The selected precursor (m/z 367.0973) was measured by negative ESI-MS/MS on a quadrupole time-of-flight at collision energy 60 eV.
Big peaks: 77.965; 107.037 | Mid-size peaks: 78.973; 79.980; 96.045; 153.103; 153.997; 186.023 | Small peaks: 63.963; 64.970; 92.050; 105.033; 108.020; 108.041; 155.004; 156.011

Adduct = [M-H]-
Formula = C16H20N2O6S
Smiles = CCC(NS(=O)(=O)c1ccc(C(=O)O)cc1OC)c1c(C)noc1C
